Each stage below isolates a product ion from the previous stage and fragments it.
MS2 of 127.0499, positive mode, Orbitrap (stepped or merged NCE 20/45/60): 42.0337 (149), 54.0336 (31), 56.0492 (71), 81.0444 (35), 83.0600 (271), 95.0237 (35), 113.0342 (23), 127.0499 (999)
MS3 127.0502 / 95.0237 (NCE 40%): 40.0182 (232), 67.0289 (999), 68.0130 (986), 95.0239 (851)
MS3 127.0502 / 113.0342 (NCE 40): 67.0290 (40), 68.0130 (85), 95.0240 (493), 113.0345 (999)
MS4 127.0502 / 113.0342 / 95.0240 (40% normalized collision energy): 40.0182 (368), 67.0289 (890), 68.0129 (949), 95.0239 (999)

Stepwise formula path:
C5H7N2O2+, minus CH4O gives C4H3N2O+
C5H7N2O2+, minus CH2 gives C4H5N2O2+, minus H2O gives C4H3N2O+
Q: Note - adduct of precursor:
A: [M+H]+
Q: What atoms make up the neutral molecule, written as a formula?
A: C5H6N2O2
Q: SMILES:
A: C(=O)(O)c1cncn1C
Q: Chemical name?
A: 1-methyl-1H-imidazole-5-carboxylic acid
